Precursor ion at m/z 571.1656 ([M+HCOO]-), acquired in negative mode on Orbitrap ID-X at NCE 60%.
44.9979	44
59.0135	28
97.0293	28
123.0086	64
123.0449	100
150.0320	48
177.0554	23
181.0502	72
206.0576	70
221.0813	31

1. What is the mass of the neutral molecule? 526.1686
2. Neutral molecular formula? C24H30O13
3. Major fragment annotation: 206.0576 C11H10O4-, 181.0502 C9H9O4-, 150.0320 C8H6O3-, 123.0449 C7H7O2-, 123.0086 C6H3O3-
4. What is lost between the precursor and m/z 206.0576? C14H21O11
5. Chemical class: Phenylpropanoids and polyketides > Tannins > Hydrolyzable tannins
6. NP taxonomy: Terpenoids > Monoterpenoids > Iridoids monoterpenoids
7. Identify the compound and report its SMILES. C1(O)C(O)C(CO)OC(OC2OC=CC3C(OC(=O)c4ccc(OC)c(OC)c4)C4OC4(CO)C23)C1O
8. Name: 6-O-Veratroylcatalpol
9. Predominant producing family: Plantaginaceae
